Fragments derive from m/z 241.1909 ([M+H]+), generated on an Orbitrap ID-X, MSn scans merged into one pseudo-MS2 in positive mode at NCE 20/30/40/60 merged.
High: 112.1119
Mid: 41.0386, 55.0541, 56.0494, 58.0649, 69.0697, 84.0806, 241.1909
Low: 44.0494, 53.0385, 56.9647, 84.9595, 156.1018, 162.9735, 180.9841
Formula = C13H24N2O2
Smiles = CCN1CCC(N2CCC(C(=O)O)CC2)CC1
